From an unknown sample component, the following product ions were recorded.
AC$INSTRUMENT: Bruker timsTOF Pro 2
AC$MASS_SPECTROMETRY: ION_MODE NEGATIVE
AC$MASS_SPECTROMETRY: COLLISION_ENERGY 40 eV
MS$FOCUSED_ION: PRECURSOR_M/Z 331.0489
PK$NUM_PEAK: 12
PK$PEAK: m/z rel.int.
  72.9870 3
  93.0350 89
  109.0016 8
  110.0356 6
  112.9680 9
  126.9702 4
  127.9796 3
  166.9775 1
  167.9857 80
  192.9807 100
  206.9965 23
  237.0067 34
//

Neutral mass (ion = [M-H]-): 331.0489 + 1.0073 = 332.0562 Da.
Within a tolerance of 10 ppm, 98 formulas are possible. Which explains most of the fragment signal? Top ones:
C9H12F4N4O3S -1.3 ppm, 100%
C12H11F3N4O2S +2.1 ppm, 100%
C13H14ClFN2O5 -4.1 ppm, 100%
C12H11F3N4O2S and C9H12F4N4O3S tie on the fragments. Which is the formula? C12H11F3N4O2S (+2.1 ppm, RDBE 8).
Fragment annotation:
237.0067 C6H4F3N4OS-, loss of C6H6O
206.9965 C5H2F3N4S-, loss of C7H8O2
192.9807 C4F3N4S-, loss of C8H10O2
167.9857 C3HF3N3S-, loss of C9H9NO2
93.0350 C6H5O-, loss of C6H5F3N4OS
Taken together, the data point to O=C(NCCOc1ccccc1)Nc1nnc(C(F)(F)F)s1 (C12H11F3N4O2S).
